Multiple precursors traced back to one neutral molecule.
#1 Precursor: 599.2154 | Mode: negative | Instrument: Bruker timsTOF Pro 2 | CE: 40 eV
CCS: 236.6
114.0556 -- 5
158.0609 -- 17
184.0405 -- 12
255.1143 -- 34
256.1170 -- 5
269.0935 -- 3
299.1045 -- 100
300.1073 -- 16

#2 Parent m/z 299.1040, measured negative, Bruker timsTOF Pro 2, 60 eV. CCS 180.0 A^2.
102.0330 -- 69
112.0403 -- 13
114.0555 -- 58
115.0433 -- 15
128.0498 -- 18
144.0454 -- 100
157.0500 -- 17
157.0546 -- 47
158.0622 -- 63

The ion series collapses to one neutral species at 300.1113 from 599.2154 as [2M-H]-, 300.1113 from 299.1040 as [M-H]-.
1. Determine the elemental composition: C16H16N2O4
2. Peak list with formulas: from the [M-H]- precursor, 158.0622 C10H8NO-, 157.0546 C10H7NO-, 144.0454 C9H6NO-, 128.0498 C9H6N-, 114.0555 C5H8NO2-
3. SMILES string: O=C(O)C1CCN(C(=O)Cn2ccc(=O)c3ccccc32)C1
